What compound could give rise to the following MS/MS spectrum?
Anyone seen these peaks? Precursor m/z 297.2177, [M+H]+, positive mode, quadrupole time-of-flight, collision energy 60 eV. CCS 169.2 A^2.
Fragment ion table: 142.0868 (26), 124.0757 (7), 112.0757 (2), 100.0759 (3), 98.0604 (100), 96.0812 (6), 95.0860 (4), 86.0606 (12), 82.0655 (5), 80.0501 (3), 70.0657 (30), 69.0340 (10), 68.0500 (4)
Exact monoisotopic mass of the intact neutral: 296.2100
Formula, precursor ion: C16H29N2O3+
Interpreted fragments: 142.0868 C7H12NO2+; 98.0604 C5H8NO+; 86.0606 C4H8NO+; 70.0657 C4H8N+; 69.0340 C4H5O+
Can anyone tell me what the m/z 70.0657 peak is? C4H8N+
Going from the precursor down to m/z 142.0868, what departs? C9H17NO
Can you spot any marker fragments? 70.0657 = pyrrolinium (proline/pyrrolidine immonium)
Formula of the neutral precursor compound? C16H28N2O3
Rings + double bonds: 4
What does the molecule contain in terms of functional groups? lactam; alcohol; tertiary amine
Report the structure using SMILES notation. O=C1CCCN1CC(O)CN1CCOCC2(CCCC2)C1
